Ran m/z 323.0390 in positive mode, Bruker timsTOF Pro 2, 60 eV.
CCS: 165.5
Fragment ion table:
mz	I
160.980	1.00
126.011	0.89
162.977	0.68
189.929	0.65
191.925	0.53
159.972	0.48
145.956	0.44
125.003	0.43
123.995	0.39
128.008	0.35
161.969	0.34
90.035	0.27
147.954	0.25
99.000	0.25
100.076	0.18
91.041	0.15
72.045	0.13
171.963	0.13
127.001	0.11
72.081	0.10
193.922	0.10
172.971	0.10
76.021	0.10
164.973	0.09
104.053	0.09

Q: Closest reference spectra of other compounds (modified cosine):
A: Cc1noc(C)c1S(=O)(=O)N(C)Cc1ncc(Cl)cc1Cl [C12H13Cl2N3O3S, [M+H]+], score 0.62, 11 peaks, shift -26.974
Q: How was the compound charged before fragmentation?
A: [M+H]+
Q: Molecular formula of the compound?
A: C12H16Cl2N2O2S
Q: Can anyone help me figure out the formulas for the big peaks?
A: 189.929 C6H2Cl2NS+; 159.972 C6H4Cl2N+; 145.956 C5H2Cl2N+; 126.011 C6H5ClN+; 123.995 C6H3ClN+; 100.076 C5H10NO+; 91.041 C6H5N+; 90.035 C6H4N+
Q: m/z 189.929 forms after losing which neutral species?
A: C6H15NO2
Q: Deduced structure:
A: CCN(CC)C(=O)CS(=O)Cc1ncc(Cl)cc1Cl
Q: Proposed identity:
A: 2-[(3,5-dichloropyridin-2-yl)methanesulfinyl]-N,N-diethylacetamide
